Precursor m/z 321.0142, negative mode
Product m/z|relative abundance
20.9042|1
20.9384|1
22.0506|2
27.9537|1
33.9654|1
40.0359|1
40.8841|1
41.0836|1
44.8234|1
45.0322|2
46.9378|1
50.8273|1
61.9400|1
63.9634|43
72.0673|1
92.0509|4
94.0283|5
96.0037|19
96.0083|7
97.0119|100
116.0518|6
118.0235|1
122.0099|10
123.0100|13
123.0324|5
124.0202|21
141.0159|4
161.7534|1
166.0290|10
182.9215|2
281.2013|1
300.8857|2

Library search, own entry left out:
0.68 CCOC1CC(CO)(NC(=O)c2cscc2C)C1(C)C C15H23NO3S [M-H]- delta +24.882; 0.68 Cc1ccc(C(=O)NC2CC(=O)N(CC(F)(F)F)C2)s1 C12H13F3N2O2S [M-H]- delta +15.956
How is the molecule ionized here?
[M-H]-
Exact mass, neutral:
322.0213
Candidate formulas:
C11H15ClN2O3S2 (+0.7 ppm), C11H12ClF5OS (-0.9 ppm), C8H16ClFN2O4S2 (-2.9 ppm), C11H15ClF4S2 (-7.8 ppm); 106 CHNOPSFCl formulas within 10 ppm
Which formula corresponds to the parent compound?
C11H15ClN2O3S2
Functional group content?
sulfone, urea, thiophene, aryl chloride
Structure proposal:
O=C(NCCc1ccc(Cl)s1)N1CCS(=O)(=O)CC1
Instrument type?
Bruker timsTOF Pro 2
Collision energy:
60 eV
CCS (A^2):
179.6
